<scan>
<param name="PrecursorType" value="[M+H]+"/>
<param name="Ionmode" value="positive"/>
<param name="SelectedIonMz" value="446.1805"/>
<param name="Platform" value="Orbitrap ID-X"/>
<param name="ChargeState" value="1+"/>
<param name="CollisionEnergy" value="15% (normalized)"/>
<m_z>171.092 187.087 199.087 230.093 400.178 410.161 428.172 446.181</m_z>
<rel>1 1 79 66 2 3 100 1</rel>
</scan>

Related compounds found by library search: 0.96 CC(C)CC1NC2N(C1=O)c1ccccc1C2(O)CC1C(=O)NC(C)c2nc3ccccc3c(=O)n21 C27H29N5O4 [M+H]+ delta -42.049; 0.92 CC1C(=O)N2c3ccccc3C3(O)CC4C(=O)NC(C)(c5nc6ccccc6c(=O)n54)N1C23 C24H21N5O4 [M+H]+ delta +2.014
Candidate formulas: C17H34ClFN3O3PS (+0.3 ppm), C11H27F4N7O5S (+0.4 ppm), C18H36ClNO5S2 (+2.0 ppm), C24H23N5O4 (-4.0 ppm), C27H27NO3S (+4.6 ppm); 88 CHNOPSFCl formulas within 5 ppm
Chemical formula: C24H23N5O4
Main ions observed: 428.172 C24H22N5O3+; 410.161 C24H20N5O2+; 230.093 C12H12N3O2+; 199.087 C12H11N2O+
Observed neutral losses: H2O (water) to 428.172; H4O2 (two waters) to 410.161
Count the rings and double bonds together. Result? 16
Likely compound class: Organoheterocyclic compounds > Diazanaphthalenes > Benzodiazines
Which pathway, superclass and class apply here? Alkaloids / Anthranilic acid alkaloids / Quinazoline alkaloids
Resolved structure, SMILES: CC1NC2N(C1=O)c1ccccc1C2(O)CC1C(=O)NC(C)c2nc3ccccc3c(=O)n21
Substance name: Fumiquinazoline a
